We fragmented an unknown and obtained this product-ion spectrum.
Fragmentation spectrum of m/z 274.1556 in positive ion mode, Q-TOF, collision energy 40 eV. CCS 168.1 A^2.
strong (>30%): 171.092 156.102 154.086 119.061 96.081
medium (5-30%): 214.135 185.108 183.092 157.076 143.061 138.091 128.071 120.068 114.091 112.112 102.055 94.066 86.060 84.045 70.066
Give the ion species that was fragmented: [M+H]+. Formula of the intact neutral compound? C15H19N3O2. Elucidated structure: O=C(O)CCN1CCC(c2c[nH]c3ncccc23)CC1.
